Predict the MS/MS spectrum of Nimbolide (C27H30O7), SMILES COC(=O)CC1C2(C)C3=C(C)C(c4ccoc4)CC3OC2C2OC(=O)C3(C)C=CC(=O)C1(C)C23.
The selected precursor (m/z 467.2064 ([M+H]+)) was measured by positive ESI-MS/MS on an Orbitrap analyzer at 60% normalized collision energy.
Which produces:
135.0809 -- 100 (C9H11O+)
211.0765 -- 58 (C14H11O2+)
123.0807 -- 57 (C8H11O+)
197.0974 -- 53 (C14H13O+)
159.0811 -- 53 (C11H11O+)
183.0815 -- 51 (C13H11O+)
147.0811 -- 39 (C10H11O+)
173.0964 -- 39 (C12H13O+)
91.0545 -- 38 (C7H7+)
119.0857 -- 35 (C9H11+)
55.0180 -- 35 (C3H3O+)
239.1077 -- 33 (C16H15O2+)
